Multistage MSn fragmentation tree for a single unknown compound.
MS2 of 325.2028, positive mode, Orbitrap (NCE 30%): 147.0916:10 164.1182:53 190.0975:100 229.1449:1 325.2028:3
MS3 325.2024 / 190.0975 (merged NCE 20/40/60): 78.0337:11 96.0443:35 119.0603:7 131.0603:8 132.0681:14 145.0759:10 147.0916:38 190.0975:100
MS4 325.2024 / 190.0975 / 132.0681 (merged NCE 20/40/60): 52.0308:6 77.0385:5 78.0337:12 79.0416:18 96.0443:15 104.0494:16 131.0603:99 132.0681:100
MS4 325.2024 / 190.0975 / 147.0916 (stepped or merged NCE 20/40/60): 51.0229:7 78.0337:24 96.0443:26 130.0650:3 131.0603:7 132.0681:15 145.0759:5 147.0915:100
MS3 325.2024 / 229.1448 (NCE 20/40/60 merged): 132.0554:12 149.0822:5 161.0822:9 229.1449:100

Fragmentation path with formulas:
C19H25N4O+, minus C9H13N gives C10H12N3O+, minus C2H4NO gives C8H8N2+
C19H25N4O+, minus C9H13N gives C10H12N3O+, minus CHNO gives C9H11N2+
C19H25N4O+, minus C6H8O gives C13H17N4+
Which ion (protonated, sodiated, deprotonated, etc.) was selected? [M+H]+
What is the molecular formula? C19H24N4O
SMILES: c1cccc(N2CCC(NC(=O)NCCCc3ccccc3)C2)n1
